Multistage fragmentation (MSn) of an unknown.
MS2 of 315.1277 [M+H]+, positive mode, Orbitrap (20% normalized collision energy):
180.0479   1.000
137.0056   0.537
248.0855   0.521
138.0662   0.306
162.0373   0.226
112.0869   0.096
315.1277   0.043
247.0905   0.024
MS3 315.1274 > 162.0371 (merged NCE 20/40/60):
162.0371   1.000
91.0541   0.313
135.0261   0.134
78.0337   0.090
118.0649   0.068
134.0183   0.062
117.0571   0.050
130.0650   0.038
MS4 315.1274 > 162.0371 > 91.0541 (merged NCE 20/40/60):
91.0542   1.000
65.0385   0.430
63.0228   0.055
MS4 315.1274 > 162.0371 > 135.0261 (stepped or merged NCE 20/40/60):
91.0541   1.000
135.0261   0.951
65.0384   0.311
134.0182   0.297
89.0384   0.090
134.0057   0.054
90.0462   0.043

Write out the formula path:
C16H19N4OS+ -(C7H11N3O)-> C9H8NS+ -(CHN)-> C8H7S+
Elemental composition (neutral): C16H18N4OS
Q: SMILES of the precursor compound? O=C(CC(c1ccsc1)n1cccc1)NCCn1cccn1
